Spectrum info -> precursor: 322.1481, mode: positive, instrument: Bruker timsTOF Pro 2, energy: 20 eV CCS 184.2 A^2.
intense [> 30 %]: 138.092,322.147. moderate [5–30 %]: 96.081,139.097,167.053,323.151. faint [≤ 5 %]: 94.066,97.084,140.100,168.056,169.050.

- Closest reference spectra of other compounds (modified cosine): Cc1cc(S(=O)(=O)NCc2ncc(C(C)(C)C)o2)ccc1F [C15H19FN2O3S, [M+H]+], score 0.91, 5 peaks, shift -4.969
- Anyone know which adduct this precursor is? [M+H]+
- Candidate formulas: C17H23NO3S (+3.0 ppm), C15H25F2NS2 (+3.7 ppm), C12H24ClN5OS (+5.7 ppm), C14H21F2NO5 (+6.4 ppm), C14H19N5O4 (-9.0 ppm); 31 CHNOPSFCl formulas within 10 ppm
- Formula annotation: C17H23NO3S
- Precursor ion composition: C17H24NO3S+
- Proposed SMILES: CC(C)c1ccc(S(=O)(=O)Cc2ncc(C(C)(C)C)o2)cc1
